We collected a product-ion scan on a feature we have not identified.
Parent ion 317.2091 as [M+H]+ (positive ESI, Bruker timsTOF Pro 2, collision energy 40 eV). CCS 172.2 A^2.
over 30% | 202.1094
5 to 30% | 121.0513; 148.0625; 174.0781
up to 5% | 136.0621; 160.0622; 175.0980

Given [M+H]+, one obtains M = 317.2091 - 1.0073 = 316.2018 Da.
Tolerance 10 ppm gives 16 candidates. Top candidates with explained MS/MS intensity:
C13H25FN6O2 -1.5 ppm, 90%
C16H24N6O +2.1 ppm, 100%
C14H29N4O2P -3.1 ppm, 95%
C15H29ClN4O -3.7 ppm, 95%
C15H28N2O5 +6.3 ppm, 82%
Result: C16H24N6O explains the most MS/MS signal at +2.1 ppm, RDBE 8.
Main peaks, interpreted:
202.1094 C10H12N5+, loss of C6H13NO
174.0781 C8H8N5+, loss of C8H17NO
160.0622 C7H6N5+, loss of C9H19NO
148.0625 C6H6N5+, loss of C10H19NO
121.0513 C5H5N4+, loss of C11H20N2O
Fragments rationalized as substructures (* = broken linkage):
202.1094 *CC1CCCN1c1nccn2cnnc12
174.0781 *CCCN(*)c1nccn2cnnc12
160.0622 *CCN(*)c1nccn2cnnc12
148.0625 *CN(*)c1nccn2cnnc12
Record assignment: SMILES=CC1CN(CC2CCCN2c2nccn3cnnc23)CC(C)O1; formula=C16H24N6O
